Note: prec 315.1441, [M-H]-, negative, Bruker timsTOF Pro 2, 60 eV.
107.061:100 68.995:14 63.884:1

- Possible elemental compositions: C14H19F3N4O (+0.9 ppm), C12H16N10O (+1.6 ppm), C15H24O7 (-2.6 ppm), C14H22F2N4S (-6.2 ppm), C16H22F2O4 (+8.7 ppm); 40 CHNOPSFCl formulas within 10 ppm
- What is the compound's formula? C14H19F3N4O
- Peak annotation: 107.061 C6H7N2-; 68.995 CF3-
- Give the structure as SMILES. Cc1cc(NC(=O)N2CCCN(CC(F)(F)F)CC2)ccn1
